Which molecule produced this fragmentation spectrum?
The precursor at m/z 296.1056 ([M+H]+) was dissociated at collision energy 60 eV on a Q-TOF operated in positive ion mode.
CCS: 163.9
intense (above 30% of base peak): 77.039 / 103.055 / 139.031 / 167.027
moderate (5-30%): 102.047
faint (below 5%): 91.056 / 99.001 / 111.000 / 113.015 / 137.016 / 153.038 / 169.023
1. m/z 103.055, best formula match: C8H7+
2. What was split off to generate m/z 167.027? C6H11NO2
3. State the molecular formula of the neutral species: C15H18ClNO3
4. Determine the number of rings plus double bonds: 7
5. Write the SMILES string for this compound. Cc1cc(Cl)c(C(=O)N2CCCC2CC(=O)O)cc1C
